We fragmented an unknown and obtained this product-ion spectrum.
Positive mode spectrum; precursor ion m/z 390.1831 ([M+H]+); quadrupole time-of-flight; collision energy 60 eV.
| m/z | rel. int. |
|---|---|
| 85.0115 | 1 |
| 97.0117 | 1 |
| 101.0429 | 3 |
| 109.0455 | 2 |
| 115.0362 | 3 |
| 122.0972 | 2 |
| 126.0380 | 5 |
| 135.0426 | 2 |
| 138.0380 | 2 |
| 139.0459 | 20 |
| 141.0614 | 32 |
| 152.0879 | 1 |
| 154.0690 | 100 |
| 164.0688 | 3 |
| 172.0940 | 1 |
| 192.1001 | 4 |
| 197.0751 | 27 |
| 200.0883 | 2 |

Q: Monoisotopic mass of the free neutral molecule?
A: 389.1749
Q: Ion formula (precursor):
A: C18H27F3N3OS+
Q: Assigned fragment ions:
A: 197.0751 C9H13N2OS+; 192.1001 C9H13F3N+; 164.0688 C7H9F3N+; 154.0690 C8H12NS+; 141.0614 C4H8F3N2+; 139.0459 C4H6F3N2+
Q: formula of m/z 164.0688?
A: C7H9F3N+
Q: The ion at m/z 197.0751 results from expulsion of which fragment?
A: C9H14F3N
Q: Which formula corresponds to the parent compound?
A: C18H26F3N3OS
Q: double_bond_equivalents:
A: 6
Q: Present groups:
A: urea; piperidine; thiazole; trifluoromethyl
Q: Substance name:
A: N-[2-(4-ethyl-5-methyl-1,3-thiazol-2-yl)ethyl]-9-(trifluoromethyl)-6-azaspiro[3.5]nonane-6-carboxamide
Q: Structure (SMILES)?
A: CCc1nc(CCNC(=O)N2CCC(C(F)(F)F)C3(CCC3)C2)sc1C
